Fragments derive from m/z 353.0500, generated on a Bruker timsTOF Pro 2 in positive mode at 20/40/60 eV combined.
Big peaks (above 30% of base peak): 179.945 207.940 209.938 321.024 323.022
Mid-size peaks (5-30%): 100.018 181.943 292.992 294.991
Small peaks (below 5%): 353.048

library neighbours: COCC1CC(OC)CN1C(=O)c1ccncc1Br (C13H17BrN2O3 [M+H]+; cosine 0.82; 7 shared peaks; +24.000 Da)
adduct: [M+H]+
formula: C15H17BrN2O3
fragments: 321.024 C14H14BrN2O2+, 207.940 C8H3BrNO+, 179.945 C7H3BrN+
neutral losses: CH4O (methanol) to 321.024
rdbe: 8
smiles: COCCC1COCCN1C(=O)c1cccc(C#N)c1Br
